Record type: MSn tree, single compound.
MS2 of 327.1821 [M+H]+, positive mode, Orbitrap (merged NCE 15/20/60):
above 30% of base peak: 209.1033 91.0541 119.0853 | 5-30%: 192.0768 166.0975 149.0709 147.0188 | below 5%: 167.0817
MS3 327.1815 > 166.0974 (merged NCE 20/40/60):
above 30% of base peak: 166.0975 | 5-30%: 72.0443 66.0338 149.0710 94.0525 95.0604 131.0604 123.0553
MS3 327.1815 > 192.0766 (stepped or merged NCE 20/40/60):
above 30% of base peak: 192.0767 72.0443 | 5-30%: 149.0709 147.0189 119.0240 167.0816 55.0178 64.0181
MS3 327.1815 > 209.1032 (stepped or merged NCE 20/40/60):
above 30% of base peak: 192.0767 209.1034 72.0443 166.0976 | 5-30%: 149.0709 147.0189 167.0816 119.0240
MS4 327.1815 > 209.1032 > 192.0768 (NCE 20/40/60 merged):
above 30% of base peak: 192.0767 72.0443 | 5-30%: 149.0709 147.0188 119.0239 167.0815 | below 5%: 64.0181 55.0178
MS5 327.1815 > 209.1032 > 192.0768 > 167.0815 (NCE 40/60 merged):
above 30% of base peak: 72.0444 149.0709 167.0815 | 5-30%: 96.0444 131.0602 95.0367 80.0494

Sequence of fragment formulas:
C18H23N4O2+ -(C10H11NO)-> C8H12N3O+
C18H23N4O2+ -(C9H13N)-> C9H10N3O2+
C18H23N4O2+ -(C9H10)-> C9H13N4O2+ -(H3N)-> C9H10N3O2+
Question: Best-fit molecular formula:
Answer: C18H22N4O2
Question: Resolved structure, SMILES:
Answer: CN(C)C(=O)c1ccnc(NC(=O)NC(C)(C)c2ccccc2)c1
